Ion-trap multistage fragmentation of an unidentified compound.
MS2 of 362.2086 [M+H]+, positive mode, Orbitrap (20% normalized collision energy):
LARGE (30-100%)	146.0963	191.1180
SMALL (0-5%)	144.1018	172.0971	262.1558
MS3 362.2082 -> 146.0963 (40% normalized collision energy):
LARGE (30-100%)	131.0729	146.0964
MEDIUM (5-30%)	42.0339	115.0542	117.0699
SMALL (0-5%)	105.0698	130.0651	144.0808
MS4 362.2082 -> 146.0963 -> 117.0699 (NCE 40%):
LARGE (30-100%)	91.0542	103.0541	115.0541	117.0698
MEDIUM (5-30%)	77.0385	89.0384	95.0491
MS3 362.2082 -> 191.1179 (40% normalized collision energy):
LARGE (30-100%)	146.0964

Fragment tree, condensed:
C19H28N3O4+ -(C9H16N2O4)-> C10H12N+ -(CH3N)-> C9H9+
C19H28N3O4+ -(C8H13NO3)-> C11H15N2O+
formula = C19H27N3O4
class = Carboxylic acids and derivatives / Amino acids, peptides, and analogues
smiles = CC(NC(=O)C(O)C(C)C)C(=O)NC1C(=O)N(C)CCc2ccccc21
name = Semagacestat
